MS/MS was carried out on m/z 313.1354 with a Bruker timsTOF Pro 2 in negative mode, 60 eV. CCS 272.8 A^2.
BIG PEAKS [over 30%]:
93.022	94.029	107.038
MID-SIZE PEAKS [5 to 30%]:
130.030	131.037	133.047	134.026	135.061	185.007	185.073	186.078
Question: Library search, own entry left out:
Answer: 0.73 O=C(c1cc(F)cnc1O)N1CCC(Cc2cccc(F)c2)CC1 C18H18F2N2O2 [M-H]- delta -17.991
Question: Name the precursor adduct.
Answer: [M-H]-
Question: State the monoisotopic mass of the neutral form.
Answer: 314.1431
Question: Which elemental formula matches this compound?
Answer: C18H19FN2O2
Question: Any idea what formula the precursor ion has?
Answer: C18H18FN2O2-
Question: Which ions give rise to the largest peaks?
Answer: 135.061 C9H8F-, 134.026 C7H4NO2-, 133.047 C9H6F-, 94.029 C5H4NO-, 93.022 C5H3NO-
Question: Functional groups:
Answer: amide, benzene ring, pyridine, piperidine, aryl fluoride
Question: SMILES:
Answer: O=C(c1ccc[nH]c1=O)N1CCC(Cc2ccc(F)cc2)CC1
